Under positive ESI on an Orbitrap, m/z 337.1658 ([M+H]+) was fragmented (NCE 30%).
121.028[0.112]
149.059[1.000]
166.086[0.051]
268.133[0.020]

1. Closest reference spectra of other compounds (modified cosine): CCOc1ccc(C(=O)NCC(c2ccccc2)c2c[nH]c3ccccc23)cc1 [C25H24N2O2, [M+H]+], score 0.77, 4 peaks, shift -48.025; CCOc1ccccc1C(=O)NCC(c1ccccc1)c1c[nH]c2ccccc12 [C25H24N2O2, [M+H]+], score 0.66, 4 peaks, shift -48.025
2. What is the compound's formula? C19H20N4O2
3. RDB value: 12
4. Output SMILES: CCOc1ccc(C(=O)NC(Cn2nccn2)c2ccccc2)cc1
